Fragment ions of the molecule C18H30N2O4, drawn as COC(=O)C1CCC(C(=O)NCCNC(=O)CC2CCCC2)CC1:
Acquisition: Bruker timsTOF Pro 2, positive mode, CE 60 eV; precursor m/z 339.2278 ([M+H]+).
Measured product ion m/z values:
<mzs>77.0401 79.0553 81.0710 83.0869 86.0615 98.0611 108.0818 109.0661 124.0760 152.1074 153.1394 154.1237 180.1027 212.1285</mzs>
<intensities>3.9 23.9 100.0 7.7 3.0 16.1 9.6 3.6 3.0 31.9 2.7 52.5 14.8 2.3</intensities>
CCS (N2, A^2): 187.4
